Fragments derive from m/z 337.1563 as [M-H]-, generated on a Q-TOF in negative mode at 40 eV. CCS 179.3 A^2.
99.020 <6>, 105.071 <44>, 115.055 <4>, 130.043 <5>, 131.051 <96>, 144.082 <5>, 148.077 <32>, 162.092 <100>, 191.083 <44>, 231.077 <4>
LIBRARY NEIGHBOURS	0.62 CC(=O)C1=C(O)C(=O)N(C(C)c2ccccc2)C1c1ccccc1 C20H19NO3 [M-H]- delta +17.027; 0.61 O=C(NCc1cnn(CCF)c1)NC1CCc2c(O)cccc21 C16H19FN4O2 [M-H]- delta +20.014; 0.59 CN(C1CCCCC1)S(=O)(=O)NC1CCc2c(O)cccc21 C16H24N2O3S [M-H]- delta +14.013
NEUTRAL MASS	338.1630
CANDIDATE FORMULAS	C20H22N2O3 (+1.6 ppm), C17H29ClF2S (-3.2 ppm), C15H28FO5P (-6.7 ppm), C17H26N2O3S (-8.4 ppm); 45 CHNOPSFCl formulas within 10 ppm
FORMULA	C20H22N2O3
SMILES	O=C(NCC1(O)Cc2ccccc2C1)NC1CCc2c(O)cccc21
